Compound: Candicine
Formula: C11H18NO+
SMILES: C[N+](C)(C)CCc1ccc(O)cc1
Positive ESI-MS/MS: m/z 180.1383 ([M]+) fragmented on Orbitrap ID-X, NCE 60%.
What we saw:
51.023 26
53.038 86 C4H5+
55.018 27
60.080 194 C3H10N+
77.038 132 C6H5+
91.054 802 C7H7+
93.069 641 C7H9+
95.049 764 C6H7O+
103.054 999 C8H7+
121.064 921 C8H9O+
